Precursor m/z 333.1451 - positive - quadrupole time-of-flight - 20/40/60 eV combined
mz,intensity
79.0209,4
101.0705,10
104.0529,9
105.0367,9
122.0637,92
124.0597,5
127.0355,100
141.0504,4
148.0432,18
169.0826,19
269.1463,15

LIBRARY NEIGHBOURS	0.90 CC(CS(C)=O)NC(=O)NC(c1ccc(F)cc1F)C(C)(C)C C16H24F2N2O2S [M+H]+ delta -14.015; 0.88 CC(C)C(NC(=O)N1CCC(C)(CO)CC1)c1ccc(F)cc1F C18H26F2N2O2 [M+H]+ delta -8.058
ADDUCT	[M+H]+
FORMULA	C15H22F2N2O2S
PRECURSOR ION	C15H23F2N2O2S+
SMILES	O=S(C)CC(C)NC(=O)NC(c1ccc(F)cc1F)C(C)C
NAME	1-[1-(2,4-difluorophenyl)-2-methylpropyl]-3-(1-methanesulfinylpropan-2-yl)urea
